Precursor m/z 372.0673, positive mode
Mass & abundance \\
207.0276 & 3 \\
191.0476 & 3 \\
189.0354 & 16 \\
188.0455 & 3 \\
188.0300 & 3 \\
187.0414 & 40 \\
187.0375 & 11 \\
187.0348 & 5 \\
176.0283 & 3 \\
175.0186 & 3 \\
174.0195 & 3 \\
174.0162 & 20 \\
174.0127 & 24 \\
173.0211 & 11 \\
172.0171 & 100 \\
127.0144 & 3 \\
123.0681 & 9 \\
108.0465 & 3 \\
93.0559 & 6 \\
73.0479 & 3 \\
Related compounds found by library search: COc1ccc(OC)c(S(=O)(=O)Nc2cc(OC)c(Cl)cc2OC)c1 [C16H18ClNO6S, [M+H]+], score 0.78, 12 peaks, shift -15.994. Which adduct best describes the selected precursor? [M+H]+. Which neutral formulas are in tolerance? C14H12ClF2N5O3 (+0.9 ppm), C16H18ClNO5S (+1.6 ppm), C12H22NO6PS2 (-7.0 ppm), C9H19ClFNO11 (-8.2 ppm), C18H6FN7O2 (+9.0 ppm); 149 CHNOPSFCl formulas within 10 ppm. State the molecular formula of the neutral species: C16H18ClNO5S. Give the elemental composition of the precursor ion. C16H19ClNO5S+. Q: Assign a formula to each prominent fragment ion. 187.0414 C8H11O3S+, 172.0171 C7H7ClNO2+, 123.0681 C7H9NO+. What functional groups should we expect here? methoxy; aniline nitrogen; sulfonamide; benzene ring; aryl chloride. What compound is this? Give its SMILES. COc1cc(NS(=O)(=O)c2cc(C)ccc2OC)c(OC)cc1Cl. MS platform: Bruker timsTOF Pro 2. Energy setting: 40 eV. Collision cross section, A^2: 177.8.
